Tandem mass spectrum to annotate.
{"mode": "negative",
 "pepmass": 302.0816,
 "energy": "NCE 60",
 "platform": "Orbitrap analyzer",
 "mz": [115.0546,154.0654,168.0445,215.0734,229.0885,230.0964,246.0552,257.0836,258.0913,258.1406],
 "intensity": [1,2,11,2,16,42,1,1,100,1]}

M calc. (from [M-H]-): 302.0816 + 1.0073 = 303.0889 Da
Got 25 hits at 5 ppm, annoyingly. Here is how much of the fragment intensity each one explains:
C9H11F2N7O3 -0.9 ppm, 99%
C11H14F5NO3 -1.7 ppm, 91%
C19H13NO3 -2.2 ppm, 99%
C10H15FN5O3P -2.6 ppm, 99%
C8H18FN3O6S -3.8 ppm, 92%
Rather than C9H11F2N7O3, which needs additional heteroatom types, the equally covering C19H13NO3 is selected (-2.2 ppm, RDBE 14).
Annotated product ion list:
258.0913 C18H12NO-, loss of carbon dioxide (CO2)
230.0964 C17H12N-, loss of C2O3
229.0885 C17H11N-, loss of C2HO3
Pieces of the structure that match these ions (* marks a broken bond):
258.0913 *c1cc2ccccc2nc1-c1cc2ccc(C)cc2o1
The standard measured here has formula C19H13NO3 and structure Cc1ccc2cc(-c3nc4ccccc4cc3C(=O)O)oc2c1.
